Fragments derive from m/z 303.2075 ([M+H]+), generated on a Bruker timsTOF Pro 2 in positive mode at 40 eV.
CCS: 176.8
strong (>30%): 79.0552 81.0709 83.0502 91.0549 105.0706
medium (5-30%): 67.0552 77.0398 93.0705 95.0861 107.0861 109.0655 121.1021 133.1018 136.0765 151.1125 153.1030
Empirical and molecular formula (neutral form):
C18H26N2O2
Report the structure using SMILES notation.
C1CCc2c(CNC3C4CCOC4C34CCCC4)noc2C1
